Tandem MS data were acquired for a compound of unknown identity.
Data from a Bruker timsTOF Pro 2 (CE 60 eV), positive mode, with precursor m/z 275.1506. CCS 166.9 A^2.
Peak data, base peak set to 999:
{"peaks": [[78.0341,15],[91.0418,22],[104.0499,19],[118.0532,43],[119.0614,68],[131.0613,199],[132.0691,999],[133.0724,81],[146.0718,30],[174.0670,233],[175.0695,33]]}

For [M+H]+ the neutral molecule weighs 275.1506 - 1.0073 = 274.1433.
12 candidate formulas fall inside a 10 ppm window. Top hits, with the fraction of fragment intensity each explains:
C6H20ClFN8O +0.2 ppm, 13%
C14H18N4O2 +1.3 ppm, 98%
C11H19FN4O3 -2.9 ppm, 7%
On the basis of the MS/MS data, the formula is C14H18N4O2 (+1.3 ppm; 8 rings and double bonds).
Main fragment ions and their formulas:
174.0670 C9H8N3O+, loss of C5H11NO
146.0718 C8H8N3+, loss of C6H11NO2
132.0691 C8H8N2+, loss of C6H11N2O2
131.0613 C8H7N2+, loss of C6H12N2O2
119.0614 C7H7N2+, loss of C7H12N2O2
118.0532 C7H6N2+, loss of C7H13N2O2
Possible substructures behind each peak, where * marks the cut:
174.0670 *C(=O)NCc1ccn2ccnc2c1
146.0718 *NCc1ccn2ccnc2c1
132.0691 *Cc1ccn2ccnc2c1
131.0613 *Cc1ccn2ccnc2c1
Structure: O=C(NCc1ccn2ccnc2c1)NC1CCCOC1 (C14H18N4O2).
